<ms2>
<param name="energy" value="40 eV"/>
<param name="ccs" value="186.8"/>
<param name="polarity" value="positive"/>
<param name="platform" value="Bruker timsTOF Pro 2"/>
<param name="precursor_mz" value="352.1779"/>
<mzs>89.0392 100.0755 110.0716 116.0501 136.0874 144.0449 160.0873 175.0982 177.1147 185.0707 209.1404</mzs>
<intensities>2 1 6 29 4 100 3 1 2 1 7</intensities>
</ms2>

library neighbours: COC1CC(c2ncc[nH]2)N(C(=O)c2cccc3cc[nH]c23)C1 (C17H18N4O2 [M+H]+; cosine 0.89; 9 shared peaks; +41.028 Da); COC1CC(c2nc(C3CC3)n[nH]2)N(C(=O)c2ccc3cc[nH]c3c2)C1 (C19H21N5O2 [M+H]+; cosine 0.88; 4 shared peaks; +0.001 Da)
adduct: [M+H]+
formula: C19H21N5O2
precursor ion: C19H22N5O2+
fragments: 209.1404 C10H17N4O+; 160.0873 C9H10N3+; 144.0449 C9H6NO+; 136.0874 C7H10N3+; 116.0501 C8H6N+; 110.0716 C5H8N3+
smiles: O(C)C1CC(c2nc(C3CC3)n[nH]2)N(C(=O)c2cccc3cc[nH]c23)C1
name: 7-[(2S,4R)-2-(3-cyclopropyl-1H-1,2,4-triazol-5-yl)-4-methoxypyrrolidine-1-carbonyl]-1H-indole
